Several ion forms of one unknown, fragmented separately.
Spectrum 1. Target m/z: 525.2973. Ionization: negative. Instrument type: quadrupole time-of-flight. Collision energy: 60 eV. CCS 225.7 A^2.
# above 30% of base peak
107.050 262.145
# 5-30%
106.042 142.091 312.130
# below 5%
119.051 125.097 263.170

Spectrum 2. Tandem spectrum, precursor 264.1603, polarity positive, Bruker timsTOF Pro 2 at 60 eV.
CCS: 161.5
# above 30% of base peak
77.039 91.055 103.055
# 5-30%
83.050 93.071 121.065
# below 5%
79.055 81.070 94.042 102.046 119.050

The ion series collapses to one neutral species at 263.1523 from 525.2973 as [2M-H]-, 263.1530 from 264.1603 as [M+H]+.
- Top-ranked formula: C15H21NO3
- Assigned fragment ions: from the [2M-H]- precursor, 262.145 C15H20NO3-; 125.097 C8H13O-; 107.050 C7H7O-; 106.042 C7H6O-
- Resolved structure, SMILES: C(Cc1cccc(O)c1)NC(=O)CC1CCOCC1
- Name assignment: N-[2-(3-hydroxyphenyl)ethyl]-2-(oxan-4-yl)acetamide
